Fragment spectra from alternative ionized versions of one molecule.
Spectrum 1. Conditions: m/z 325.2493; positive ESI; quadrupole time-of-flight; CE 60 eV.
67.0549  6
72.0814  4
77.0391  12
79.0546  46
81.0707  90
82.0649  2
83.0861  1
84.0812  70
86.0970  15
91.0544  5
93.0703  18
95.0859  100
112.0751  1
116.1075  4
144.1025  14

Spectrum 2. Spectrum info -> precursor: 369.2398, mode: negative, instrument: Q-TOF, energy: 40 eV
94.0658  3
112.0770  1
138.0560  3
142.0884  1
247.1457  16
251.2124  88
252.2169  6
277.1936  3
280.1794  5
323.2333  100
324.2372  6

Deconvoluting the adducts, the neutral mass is 324.2420 from 325.2493 as [M+H]+, 324.2416 from 369.2398 as [M+HCOO]-.
What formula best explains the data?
C18H32N2O3
Note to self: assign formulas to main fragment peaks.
from the [M+H]+ precursor, 95.0859 C7H11+; 93.0703 C7H9+; 84.0812 C5H10N+; 81.0707 C6H9+; 79.0546 C6H7+
Putative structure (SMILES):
COCC(=O)NC(C(=O)NCC1CC1C1CCCCC1)C(C)C
Compound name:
(2S)-N-[(2-cyclohexylcyclopropyl)methyl]-2-(2-methoxyacetamido)-3-methylbutanamide
